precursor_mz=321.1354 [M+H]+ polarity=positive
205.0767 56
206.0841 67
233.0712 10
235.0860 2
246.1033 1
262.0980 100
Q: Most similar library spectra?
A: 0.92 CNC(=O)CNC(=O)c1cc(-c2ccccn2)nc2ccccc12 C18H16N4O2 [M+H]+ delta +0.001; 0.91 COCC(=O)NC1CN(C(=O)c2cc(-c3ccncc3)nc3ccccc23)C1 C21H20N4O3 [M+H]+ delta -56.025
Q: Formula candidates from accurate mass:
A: C18H16N4O2 (+2.5 ppm), C8H22FN4O6P (+6.3 ppm), C15H22F2O3S (+7.3 ppm), C16H26Cl2O2 (-8.9 ppm); 50 CHNOPSFCl formulas within 10 ppm
Q: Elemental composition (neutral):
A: C18H16N4O2
Q: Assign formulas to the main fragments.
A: 262.0980 C16H12N3O+; 233.0712 C15H9N2O+; 206.0841 C14H10N2+; 205.0767 C14H9N2+
Q: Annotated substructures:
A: amide; benzene ring; pyridine
Q: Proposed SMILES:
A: CNC(=O)CNC(=O)c1cc(-c2cccnc2)nc2ccccc12
Q: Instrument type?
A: Bruker timsTOF Pro 2
Q: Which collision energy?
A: 40 eV
Q: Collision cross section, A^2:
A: 185.4
